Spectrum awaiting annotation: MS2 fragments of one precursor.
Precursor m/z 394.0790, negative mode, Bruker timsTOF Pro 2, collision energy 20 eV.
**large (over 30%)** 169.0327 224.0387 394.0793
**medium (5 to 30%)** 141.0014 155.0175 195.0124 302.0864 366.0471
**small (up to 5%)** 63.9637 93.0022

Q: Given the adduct [M-H]-, what is the neutral mass? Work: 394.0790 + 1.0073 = 395.0863 Da.
How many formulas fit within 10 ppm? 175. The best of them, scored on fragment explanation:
C16H15F2N5O3S -0.2 ppm, 100%
C18H21NO5S2 +0.4 ppm, 100%
C20H18N3O2PS +1.4 ppm, 100%
C17H19FN3O3PS -1.5 ppm, 100%
Candidate C18H21NO5S2 preferred (+0.4 ppm, RDBE 9); candidates such as C16H15F2N5O3S achieve the same coverage only with more heteroatom kinds.
Fragment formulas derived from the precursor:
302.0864 C16H16NO3S-, loss of C2H4O2S
224.0387 C10H10NO3S-, loss of C8H10O2S
195.0124 C9H7O3S-, loss of C9H13NO2S
169.0327 C8H9O2S-, loss of C10H11NO3S
155.0175 C7H7O2S-, loss of C11H13NO3S
Fragment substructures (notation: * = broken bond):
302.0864 *c1ccccc1C(=O)NC(C)c1ccc(S(C)(=O)=O)cc1
224.0387 *C(=O)NC(C)c1ccc(S(C)(=O)=O)cc1
195.0124 *C(=O)c1ccccc1S(=O)(=O)CC
169.0327 *c1ccccc1S(=O)(=O)CC
Name: 2-(ethanesulfonyl)-N-[1-(4-methanesulfonylphenyl)ethyl]benzamide; Formula: C18H21NO5S2; SMILES: O=S(C)(=O)c1ccc(C(C)NC(=O)c2ccccc2S(=O)(=O)CC)cc1
